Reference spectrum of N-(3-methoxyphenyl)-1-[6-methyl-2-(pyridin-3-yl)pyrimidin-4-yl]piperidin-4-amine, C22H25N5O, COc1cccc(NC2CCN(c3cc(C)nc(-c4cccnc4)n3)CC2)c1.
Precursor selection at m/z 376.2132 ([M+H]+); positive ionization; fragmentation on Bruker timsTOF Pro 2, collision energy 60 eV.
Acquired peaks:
105.045 | 180 "C6H5N2+" / 129.045 | 53 "C8H5N2+" / 130.052 | 35 "C8H6N2+" / 145.076 | 33 "C9H9N2+" / 170.072 | 485 "C10H8N3+" / 171.079 | 287 / 172.086 | 145 "C10H10N3+" / 185.095 | 82 / 198.103 | 95 "C12H12N3+" / 199.098 | 999 "C11H11N4+" / 211.098 | 227 "C12H11N4+" / 212.108 | 64 / 213.113 | 73 "C12H13N4+" / 223.099 | 37 "C13H11N4+" / 225.114 | 299 "C13H13N4+" / 237.115 | 45 "C14H13N4+" / 239.129 | 75 "C14H15N4+" / 251.129 | 38 "C15H15N4+" / 253.145 | 261 "C15H17N4+"
Collision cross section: 204.2
